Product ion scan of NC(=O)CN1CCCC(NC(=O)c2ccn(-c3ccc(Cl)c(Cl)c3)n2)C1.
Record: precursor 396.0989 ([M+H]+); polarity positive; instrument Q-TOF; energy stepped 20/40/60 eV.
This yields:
#1 68.0499(0.02) "C4H6N+"
#2 80.0498(0.02) "C5H6N+"
#3 81.0575(0.02) "C5H7N+"
#4 84.0811(0.05) "C5H10N+"
#5 87.0556(0.04) "C3H7N2O+"
#6 94.0656(0.02) "C6H8N+"
#7 96.0815(1.00) "C6H10N+"
#8 112.0766(0.02) "C6H10NO+"
#9 113.1081(0.02) "C6H13N2+"
#10 141.1032(0.37) "C7H13N2O+"
#11 176.0143(0.03)
#12 238.9780(0.11) "C10H5Cl2N2O+"
#13 322.0518(0.04) "C15H14Cl2N3O+"
#14 351.0776(0.16) "C16H17Cl2N4O+"
#15 396.1000(0.65) "C17H20Cl2N5O2+"
